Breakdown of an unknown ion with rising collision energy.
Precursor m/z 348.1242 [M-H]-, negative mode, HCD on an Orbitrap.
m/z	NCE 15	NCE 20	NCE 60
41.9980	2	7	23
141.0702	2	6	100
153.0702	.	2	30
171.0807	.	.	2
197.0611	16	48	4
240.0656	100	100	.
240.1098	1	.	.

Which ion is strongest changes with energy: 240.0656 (C14H10NO3-) at the low end, 141.0702 (C11H9-) at the high end.
Fragment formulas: 240.0656 C14H10NO3-, 197.0611 C13H9O2-, 153.0702 C12H9-, 141.0702 C11H9-, 41.9980 CNO-
Elemental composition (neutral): C21H19NO4
What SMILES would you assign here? c1c(CC(NC(=O)OCc2ccccc2)C(=O)O)ccc2ccccc12
